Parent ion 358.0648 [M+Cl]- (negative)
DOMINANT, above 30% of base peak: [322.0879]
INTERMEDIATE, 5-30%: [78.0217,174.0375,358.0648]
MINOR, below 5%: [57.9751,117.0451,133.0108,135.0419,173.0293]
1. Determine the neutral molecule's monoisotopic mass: 323.0953
2. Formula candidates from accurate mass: C15H13N7S (+0.3 ppm), C17H16F3NS (-0.5 ppm), C11H18FN3O5S (+0.9 ppm); 31 CHNOPSFCl formulas within 5 ppm
3. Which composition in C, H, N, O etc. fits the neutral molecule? C15H13N7S
4. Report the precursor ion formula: C15H13ClN7S-
5. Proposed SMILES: c1ccc(-c2csc(CCNc3ccc4nnnn4n3)n2)cc1
6. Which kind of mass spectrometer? Orbitrap ID-X
7. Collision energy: NCE 15/20/60 merged
